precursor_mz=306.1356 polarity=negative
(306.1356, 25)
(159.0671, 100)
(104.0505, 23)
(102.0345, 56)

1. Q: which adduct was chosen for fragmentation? [M-H]-
2. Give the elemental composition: C17H17N5O
3. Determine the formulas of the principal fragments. 159.0671 C8H7N4-; 104.0505 C7H6N-; 102.0345 C7H4N-
4. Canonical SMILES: CC(NC(=O)Cn1nnc(-c2ccccc2)n1)c1ccccc1
5. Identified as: N-(1-phenylethyl)-2-(5-phenyl-2H-tetraazol-2-yl)acetamide
6. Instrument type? Orbitrap ID-X
7. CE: stepped or merged NCE 15/20/60
